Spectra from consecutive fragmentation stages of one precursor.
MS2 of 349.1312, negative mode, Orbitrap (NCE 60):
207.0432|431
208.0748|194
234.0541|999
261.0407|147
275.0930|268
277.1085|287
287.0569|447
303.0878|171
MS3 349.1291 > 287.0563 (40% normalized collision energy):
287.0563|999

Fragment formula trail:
C19H17N4O3- -(C3H10O)-> C16H7N4O2-
- Ion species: [M-H]-
- What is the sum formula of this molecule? C19H18N4O3
- Which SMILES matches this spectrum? C(=O)(Nc1cccc(-c2ncnc3[nH]cc(C(=O)OCC)c23)c1)C(=C)C
- State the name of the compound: JAK3-IN-6
